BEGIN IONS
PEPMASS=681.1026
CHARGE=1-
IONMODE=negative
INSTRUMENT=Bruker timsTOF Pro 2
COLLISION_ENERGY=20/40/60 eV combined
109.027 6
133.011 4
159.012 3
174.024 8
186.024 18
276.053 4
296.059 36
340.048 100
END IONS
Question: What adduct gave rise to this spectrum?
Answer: [2M-H]-
Question: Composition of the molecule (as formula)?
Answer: C12H14F3NO5S
Question: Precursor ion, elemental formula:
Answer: C24H27F6N2O10S2-
Question: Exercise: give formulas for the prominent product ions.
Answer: 159.012 C6H7O3S-; 133.011 C5H3F2O2-; 109.027 C4H4F3-
Question: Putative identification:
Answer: (3S,4S)-1-[(2,5-dimethylfuran-3-yl)sulfonyl]-4-(trifluoromethyl)pyrrolidine-3-carboxylic acid
Question: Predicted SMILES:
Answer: Cc1cc(S(=O)(=O)N2CC(C(=O)O)C(C(F)(F)F)C2)c(C)o1
